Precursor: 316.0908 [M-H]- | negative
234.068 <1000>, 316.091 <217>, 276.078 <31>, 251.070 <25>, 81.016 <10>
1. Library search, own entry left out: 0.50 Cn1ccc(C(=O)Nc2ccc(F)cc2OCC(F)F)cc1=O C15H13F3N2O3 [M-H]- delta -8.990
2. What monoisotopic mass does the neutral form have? 317.0976
3. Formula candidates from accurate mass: C8H15ClF3N7O (+0.6 ppm), C16H13F2N3O2 (+1.6 ppm), C9H19NO11 (+7.1 ppm), C18H20ClNS (-7.6 ppm), C9H18F2N3O5P (+9.0 ppm); 55 CHNOPSFCl formulas within 10 ppm
4. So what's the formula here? C16H13F2N3O2
5. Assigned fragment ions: 276.078 C16H10N3O2-; 234.068 C14H8N3O-
6. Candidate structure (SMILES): O=C(Nc1cccnc1OCC(F)F)c1cccc2cc[nH]c12
7. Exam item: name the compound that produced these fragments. N-[2-(2,2-difluoroethoxy)pyridin-3-yl]-1H-indole-7-carboxamide
8. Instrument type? Bruker timsTOF Pro 2
9. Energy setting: 20 eV
10. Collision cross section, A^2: 166.2
